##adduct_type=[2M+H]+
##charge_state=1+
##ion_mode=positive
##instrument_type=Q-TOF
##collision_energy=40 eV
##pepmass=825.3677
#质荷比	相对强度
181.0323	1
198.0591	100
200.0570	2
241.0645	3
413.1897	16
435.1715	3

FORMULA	C23H28N2O3S
FRAGMENTS	413.1897 C23H29N2O3S+, 198.0591 C9H12NO2S+
SMILES	O=C(NCC1CS(=O)(=O)c2ccccc21)NC1CCCC(c2ccccc2)CC1
NAME	3-[(1,1-dioxo-2,3-dihydro-1lambda6-benzothiophen-3-yl)methyl]-1-(4-phenylcycloheptyl)urea
